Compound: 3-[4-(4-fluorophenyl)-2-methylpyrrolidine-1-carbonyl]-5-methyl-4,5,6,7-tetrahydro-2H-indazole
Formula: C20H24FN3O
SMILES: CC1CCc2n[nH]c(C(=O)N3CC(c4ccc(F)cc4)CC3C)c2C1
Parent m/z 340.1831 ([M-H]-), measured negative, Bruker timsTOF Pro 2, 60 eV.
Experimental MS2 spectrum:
#mz,intensity,Ion
95.0297,0.18,C6H4F-
105.0453,0.16,C6H5N2-
121.0425,0.08,
121.0447,0.03,C8H6F-
133.0764,0.19,C8H9N2-
134.0437,0.05,
135.0928,1.00,C8H11N2-
145.0439,0.05,C10H6F-
160.0860,0.07,C9H10N3-
161.0401,0.10,
204.1132,0.05,C11H14N3O-
